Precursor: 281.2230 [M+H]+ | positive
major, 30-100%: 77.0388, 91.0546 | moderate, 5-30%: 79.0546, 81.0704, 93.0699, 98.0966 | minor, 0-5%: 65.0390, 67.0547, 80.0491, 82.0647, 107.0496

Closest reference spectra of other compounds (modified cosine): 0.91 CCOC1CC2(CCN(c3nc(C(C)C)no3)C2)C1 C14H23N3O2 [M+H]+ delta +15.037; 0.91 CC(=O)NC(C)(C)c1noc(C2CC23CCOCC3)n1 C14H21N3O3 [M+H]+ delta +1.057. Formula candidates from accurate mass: C9H28N8S (-0.1 ppm), C13H29FN2O3 (-1.8 ppm), C16H28N2O2 (+2.3 ppm), C11H29ClN6 (+5.4 ppm), C9H25FN8O (+7.8 ppm). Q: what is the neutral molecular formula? C16H28N2O2. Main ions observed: 91.0546 C7H7+, 79.0546 C6H7+, 77.0388 C6H5+. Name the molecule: 2-ethoxy-6-(2-methylpiperidine-1-carbonyl)-6-azaspiro[3.4]octane. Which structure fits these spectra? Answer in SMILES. CCOC1CC2(CCN(C(=O)N3CCCCC3C)C2)C1. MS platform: Bruker timsTOF Pro 2. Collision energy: 60 eV. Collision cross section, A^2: 170.9.
